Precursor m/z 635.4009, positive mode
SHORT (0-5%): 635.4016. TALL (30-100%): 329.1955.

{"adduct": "[2M+Na]+", "formula": "C16H26N4O2", "instrument": "Bruker timsTOF Pro 2", "collision_energy": "20 eV", "ccs": "261.2"}
